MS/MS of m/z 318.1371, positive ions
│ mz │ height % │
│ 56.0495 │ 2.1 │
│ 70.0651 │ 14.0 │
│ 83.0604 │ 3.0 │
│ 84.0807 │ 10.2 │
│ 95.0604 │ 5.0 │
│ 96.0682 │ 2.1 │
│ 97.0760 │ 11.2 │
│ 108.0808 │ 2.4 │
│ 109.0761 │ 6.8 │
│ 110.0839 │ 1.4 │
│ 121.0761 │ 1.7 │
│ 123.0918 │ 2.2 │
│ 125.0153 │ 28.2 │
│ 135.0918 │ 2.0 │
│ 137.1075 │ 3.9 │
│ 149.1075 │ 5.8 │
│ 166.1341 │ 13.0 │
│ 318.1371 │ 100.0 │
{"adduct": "[M+H]+", "candidate_formulas": "C17H20ClN3O (+1.1 ppm), C16H20N3O2P (+1.6 ppm), C13H21FN3O3P (-2.0 ppm), C7H18ClF2N9O (+2.3 ppm), C8H24N5O4PS (+3.7 ppm); 21 CHNOPSFCl formulas within 5 ppm", "formula": "C17H20ClN3O", "fragments": "166.1341 C9H16N3+, 149.1075 C9H13N2+, 125.0153 C7H6Cl+, 109.0761 C6H9N2+, 97.0760 C5H9N2+, 95.0604 C5H7N2+, 84.0807 C5H10N+, 70.0651 C4H8N+", "diagnostic_ions": "125.0153 = chlorobenzyl; 84.0807 = tetrahydropyridinium (piperidine type)", "smiles": "Cn1cncc1C1CCCN(C(=O)Cc2ccccc2Cl)C1", "instrument": "Orbitrap ID-X", "collision_energy": "merged NCE 20/45/60"}
